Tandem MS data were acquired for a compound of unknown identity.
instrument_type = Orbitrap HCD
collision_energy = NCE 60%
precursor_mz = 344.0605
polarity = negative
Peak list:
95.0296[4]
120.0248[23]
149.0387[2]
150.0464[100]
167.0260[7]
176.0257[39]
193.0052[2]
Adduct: [M-H]-
Neutral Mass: 345.0680
Precursor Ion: C17H12ClFN3O2-
Fragments: 120.0248 C7H3FN-
Formula: C17H13ClFN3O2
Rdbe: 12
Groups: amide; benzene ring; pyrazole; aryl fluoride; aryl chloride
Smiles: O=C(Nc1n[nH]c2ccc(F)cc12)C1CCOc2ccc(Cl)cc21
